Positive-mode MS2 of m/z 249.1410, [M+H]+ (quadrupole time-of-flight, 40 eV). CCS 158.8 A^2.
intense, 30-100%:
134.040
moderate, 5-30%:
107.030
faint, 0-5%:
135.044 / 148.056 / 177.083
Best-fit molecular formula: C14H17FN2O. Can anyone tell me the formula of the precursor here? C14H18FN2O+. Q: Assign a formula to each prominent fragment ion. 134.040 C8H5FN+, 107.030 C7H4F+. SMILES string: c1c(C#N)ccc(F)c1CN1CCOCC1(C)C.
